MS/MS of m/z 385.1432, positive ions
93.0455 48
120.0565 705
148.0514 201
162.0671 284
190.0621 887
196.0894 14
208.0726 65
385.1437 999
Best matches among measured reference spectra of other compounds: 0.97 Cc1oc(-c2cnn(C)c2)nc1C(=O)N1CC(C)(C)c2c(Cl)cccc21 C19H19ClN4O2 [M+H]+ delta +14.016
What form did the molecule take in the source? [M+H]+
Candidate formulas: C20H21ClN4O2 (+1.6 ppm), C9H20F4N6O6 (-5.5 ppm), C11H22F2N8OS2 (+8.6 ppm); 128 CHNOPSFCl formulas within 10 ppm
Chemical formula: C20H21ClN4O2
Major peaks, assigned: 162.0671 C8H8N3O+, 148.0514 C7H6N3O+, 120.0565 C6H6N3+
What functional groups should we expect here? amide, benzene ring, piperidine, pyrazole, aryl chloride
In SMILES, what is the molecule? Cc1oc(-c2cnn(C)c2)nc1C(=O)N1CCC(c2ccc(Cl)cc2)CC1
Instrument: Bruker timsTOF Pro 2
Which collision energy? stepped 20/40/60 eV
Collision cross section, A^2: 201.0
